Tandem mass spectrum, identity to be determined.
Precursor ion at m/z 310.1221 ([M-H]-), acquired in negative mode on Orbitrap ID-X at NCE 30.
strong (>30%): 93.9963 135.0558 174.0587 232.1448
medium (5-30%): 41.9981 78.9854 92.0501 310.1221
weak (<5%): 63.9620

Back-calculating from [M-H]-, 310.1221 + 1.0073 yields a neutral mass of 311.1294 Da.
For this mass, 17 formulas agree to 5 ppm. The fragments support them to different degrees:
C8H22N7O2PS +0.1 ppm, 85%
C14H21N3O3S -3.2 ppm, 100%
C12H15F2N7O -4.0 ppm, 68%
C14H18FN3O4 +4.0 ppm, 39%
C12H20F3N3OS +4.7 ppm, 39%
C14H21N3O3S was retained as the molecular formula: -3.2 ppm, RDBE 6, best fragment agreement.
Annotated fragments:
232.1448 C13H18N3O-, loss of CH2O2S
174.0587 C7H12NO2S-, loss of C7H8N2O
135.0558 C7H7N2O-, loss of C7H13NO2S
93.9963 CH4NO2S-, loss of C13H16N2O
92.0501 C6H6N-, loss of C8H14N2O3S
78.9854 CH3O2S-, loss of C13H17N3O
63.9620 O2S-, loss of C14H20N3O
41.9981 CNO-, loss of C13H20N2O2S; cyanate
Correct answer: Cc1ncccc1C(=O)NCC1CCN(S(C)(=O)=O)CC1 with formula C14H21N3O3S
